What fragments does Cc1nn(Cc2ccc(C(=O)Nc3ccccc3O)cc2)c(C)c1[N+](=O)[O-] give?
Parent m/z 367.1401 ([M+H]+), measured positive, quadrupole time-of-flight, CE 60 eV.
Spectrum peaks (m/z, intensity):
mass | rel_int
--- | ---
77.0390 | 53
89.0390 | 65
90.0469 | 100
105.0345 | 95
118.0417 | 46
183.0918 | 75
184.0994 | 79
208.0764 | 30
CCS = 197.4
